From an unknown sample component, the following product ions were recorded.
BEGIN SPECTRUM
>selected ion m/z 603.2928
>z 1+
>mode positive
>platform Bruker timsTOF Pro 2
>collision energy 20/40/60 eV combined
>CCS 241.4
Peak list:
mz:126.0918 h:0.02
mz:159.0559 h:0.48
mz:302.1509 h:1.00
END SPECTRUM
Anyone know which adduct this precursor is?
[2M+H]+
Determine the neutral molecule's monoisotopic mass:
301.1426
Elemental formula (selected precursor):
C32H39N6O6+
Candidate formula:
C16H19N3O3
Equivalents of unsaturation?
9
Groups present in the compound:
ester; lactam; benzene ring; imidazole
Write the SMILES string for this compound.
C1(COC(=O)c2ccc3c(c2)ncn3C)CC(=O)N(CC)C1
